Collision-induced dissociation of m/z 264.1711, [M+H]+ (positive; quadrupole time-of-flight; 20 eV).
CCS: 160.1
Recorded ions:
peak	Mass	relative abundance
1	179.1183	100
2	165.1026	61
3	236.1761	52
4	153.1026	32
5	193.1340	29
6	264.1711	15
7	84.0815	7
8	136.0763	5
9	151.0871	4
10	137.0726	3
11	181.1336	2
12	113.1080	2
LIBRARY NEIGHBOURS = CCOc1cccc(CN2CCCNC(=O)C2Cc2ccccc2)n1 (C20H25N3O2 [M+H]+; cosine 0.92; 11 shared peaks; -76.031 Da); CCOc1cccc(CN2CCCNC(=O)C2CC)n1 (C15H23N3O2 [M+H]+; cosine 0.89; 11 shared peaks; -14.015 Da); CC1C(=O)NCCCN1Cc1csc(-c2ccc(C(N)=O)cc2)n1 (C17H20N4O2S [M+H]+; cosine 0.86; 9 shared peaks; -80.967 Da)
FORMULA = C14H21N3O2
NAME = (3S)-4-[(6-ethoxypyridin-2-yl)methyl]-3-methyl-1,4-diazepan-2-one
SMILES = CCOc1cccc(CN2CCCNC(=O)C2C)n1
